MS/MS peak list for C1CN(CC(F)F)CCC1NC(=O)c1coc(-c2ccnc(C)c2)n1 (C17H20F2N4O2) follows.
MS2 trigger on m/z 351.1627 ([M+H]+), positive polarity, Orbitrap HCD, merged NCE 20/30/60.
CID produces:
55.0540  27 (C4H7+)
92.0303  9 (C3H4F2N+)
94.0460  13 (C3H6F2N+)
120.0617  15 (C5H8F2N+)
148.0930  100 (C7H12F2N+)
270.1239  8 (C15H16N3O2+)
351.1624  52 (C17H21F2N4O2+)
